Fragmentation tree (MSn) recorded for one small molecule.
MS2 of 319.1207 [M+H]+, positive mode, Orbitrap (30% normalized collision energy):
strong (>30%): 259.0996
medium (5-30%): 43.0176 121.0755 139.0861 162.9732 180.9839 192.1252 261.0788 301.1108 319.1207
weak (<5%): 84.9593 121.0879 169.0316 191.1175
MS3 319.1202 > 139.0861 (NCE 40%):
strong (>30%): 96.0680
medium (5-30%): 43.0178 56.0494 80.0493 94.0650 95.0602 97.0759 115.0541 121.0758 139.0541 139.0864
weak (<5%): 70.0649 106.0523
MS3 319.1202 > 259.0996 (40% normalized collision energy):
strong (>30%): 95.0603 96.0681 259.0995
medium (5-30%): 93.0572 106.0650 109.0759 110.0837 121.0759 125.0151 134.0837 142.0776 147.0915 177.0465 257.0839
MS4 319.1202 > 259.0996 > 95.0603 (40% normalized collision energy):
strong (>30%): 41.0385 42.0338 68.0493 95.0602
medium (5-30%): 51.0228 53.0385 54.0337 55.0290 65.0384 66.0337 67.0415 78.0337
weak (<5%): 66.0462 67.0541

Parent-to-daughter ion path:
C17H20ClN2O2+ -(C10H9ClO)-> C7H11N2O+
C17H20ClN2O2+ -(C2H4O2)-> C15H16ClN2+ -(C10H9Cl)-> C5H7N2+
Neutral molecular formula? C17H19ClN2O2
Connectivity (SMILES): CC(=O)C1C(c2ccc(Cl)cc2)c2c(n[nH]c2C)CC1(C)O
